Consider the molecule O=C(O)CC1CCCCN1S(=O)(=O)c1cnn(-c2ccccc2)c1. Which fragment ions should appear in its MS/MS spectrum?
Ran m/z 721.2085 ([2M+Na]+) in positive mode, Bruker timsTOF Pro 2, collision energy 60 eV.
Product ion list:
tall (> 30 %): m/z 372.099
medium (5–30 %): m/z 136.038, 164.070
short (≤ 5 %): m/z 219.114
Ion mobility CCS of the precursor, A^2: 266.1
